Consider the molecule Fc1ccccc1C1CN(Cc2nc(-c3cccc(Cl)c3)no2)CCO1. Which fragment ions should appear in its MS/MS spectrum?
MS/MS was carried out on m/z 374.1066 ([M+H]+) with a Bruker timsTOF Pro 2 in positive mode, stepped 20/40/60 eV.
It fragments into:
abundant at m/z 194.099.
less abundant at m/z 103.055, 109.046, 123.061, 136.057, 164.088.
low abundance at m/z 135.048, 135.061, 148.057, 149.064, 374.107.
Ion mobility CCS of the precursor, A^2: 192.6
